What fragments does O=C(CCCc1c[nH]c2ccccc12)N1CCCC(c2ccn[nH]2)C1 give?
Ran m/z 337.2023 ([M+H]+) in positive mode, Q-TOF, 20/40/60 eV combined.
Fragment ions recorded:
strong (>30%): 152.119 186.092 337.203
medium (5-30%): 83.061 123.093 130.066 144.082 168.081
Collision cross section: 171.5
